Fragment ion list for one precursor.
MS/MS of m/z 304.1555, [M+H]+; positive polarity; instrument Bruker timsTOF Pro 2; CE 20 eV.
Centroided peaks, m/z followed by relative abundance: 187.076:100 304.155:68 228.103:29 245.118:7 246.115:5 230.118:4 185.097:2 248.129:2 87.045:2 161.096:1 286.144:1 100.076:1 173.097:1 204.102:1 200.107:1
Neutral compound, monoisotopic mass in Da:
303.1471
Calculated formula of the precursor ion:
C17H22NO4+
Give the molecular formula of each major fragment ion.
246.115 C14H16NO3+; 245.118 C15H17O3+; 230.118 C14H16NO2+; 228.103 C14H14NO2+; 187.076 C12H11O2+
Label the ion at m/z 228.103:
C14H14NO2+
What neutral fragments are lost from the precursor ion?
C3H6O2 (C3H6O2 (methyl acetate or propionic acid)) to 230.118
Formula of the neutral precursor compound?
C17H21NO4
How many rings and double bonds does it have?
8
Present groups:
amide, benzene ring, furan
Which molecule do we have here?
N-[(1,3-dioxan-2-yl)methyl]-3,4,7-trimethyl-1-benzofuran-2-carboxamide
Predicted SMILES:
Cc1ccc(C)c2c(C)c(C(=O)NCC3OCCCO3)oc12
